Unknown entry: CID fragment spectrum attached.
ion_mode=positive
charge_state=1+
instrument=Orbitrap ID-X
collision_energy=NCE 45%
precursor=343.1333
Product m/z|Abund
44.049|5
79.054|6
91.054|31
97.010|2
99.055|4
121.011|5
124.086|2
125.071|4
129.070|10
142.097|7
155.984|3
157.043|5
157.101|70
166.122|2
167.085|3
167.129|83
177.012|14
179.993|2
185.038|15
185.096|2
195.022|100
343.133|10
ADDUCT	[M+H]+
PRECURSOR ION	C16H19N6OS+
FORMULA	C16H18N6OS
RDBE	11
SMILES	c1ccsc1-c1cc(C(=O)N2CCn3c(nnc3C(C)C)C2)n[nH]1
NAME	5-[3-(PROPAN-2-YL)-5H,6H,7H,8H-[1,2,4]TRIAZOLO[4,3-A]PYRAZINE-7-CARBONYL]-3-(THIOPHEN-2-YL)-1H-PYRAZOLE
